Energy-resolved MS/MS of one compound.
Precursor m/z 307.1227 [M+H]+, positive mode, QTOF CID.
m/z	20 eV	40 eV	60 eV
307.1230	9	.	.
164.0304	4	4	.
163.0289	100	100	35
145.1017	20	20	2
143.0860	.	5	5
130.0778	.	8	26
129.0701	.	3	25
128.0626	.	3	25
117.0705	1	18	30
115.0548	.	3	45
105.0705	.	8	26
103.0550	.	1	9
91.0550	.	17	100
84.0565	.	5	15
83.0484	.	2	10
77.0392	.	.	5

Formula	C14H18N4O2S
Smiles	Cn1nncc1S(=O)(=O)NC1C(c2ccccc2)C1(C)C
